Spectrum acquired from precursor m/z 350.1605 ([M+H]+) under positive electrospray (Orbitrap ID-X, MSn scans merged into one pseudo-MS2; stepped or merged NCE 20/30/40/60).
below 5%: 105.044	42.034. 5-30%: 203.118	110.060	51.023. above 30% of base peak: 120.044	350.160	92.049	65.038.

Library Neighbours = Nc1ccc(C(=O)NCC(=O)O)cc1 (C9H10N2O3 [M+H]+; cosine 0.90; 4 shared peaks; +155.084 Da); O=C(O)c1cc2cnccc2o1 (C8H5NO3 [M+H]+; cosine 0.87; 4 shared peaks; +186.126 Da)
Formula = C19H19N5O2
Fragments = 203.118 C12H15N2O+; 120.044 C7H6NO+; 110.060 C6H8NO+; 92.049 C6H6N+; 65.038 C5H5+
Smiles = Cc1ccc(C(=O)N2CCCCC2c2nc(-c3cccnc3)no2)cn1
